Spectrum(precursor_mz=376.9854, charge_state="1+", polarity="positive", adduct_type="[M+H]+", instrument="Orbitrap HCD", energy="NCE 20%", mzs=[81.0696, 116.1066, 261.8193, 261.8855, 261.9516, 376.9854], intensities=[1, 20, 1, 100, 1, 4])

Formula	C13H18Br2N2O
Fragments	261.8855 C7H6Br2N+, 116.1066 C6H14NO+
Groups	alcohol; secondary amine; aniline nitrogen; benzene ring; aryl bromide
Smiles	Nc1c(Br)cc(Br)cc1CNC1CCC(O)CC1
Name	trans-4-[(2-amino-3,5-dibromophenyl)methylamino]cyclohexan-1-ol
